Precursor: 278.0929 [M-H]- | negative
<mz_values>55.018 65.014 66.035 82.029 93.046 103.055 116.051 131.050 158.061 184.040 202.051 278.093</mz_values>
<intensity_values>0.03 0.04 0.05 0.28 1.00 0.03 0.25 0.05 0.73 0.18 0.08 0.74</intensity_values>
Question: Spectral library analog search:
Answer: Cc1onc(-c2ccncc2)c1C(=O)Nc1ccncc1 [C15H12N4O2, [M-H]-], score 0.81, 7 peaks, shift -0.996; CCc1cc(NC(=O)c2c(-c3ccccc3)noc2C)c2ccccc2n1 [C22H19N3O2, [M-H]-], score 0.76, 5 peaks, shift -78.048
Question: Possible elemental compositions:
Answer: C8H17N5O4S (+0.2 ppm), C11H14ClN7 (+0.9 ppm), C8H14F5N3O2 (-1.6 ppm), C16H13N3O2 (-2.2 ppm); 12 CHNOPSFCl formulas within 5 ppm
Question: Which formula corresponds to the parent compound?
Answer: C16H13N3O2
Question: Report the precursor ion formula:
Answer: C16H12N3O2-
Question: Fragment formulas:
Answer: 184.040 C11H6NO2-; 158.061 C10H8NO-; 116.051 C8H6N-; 93.046 C5H5N2-; 82.029 C4H4NO-
Question: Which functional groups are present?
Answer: amide; benzene ring; pyridine
Question: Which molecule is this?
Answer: 5-methyl-3-phenyl-N-(pyridin-4-yl)-1,2-oxazole-4-carboxamide
Question: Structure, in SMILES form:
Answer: c1cccc(-c2noc(C)c2C(=O)Nc2ccncc2)c1
Question: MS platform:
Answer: Orbitrap ID-X, MSn scans merged into one pseudo-MS2
Question: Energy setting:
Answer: stepped or merged NCE 20/30/40/60
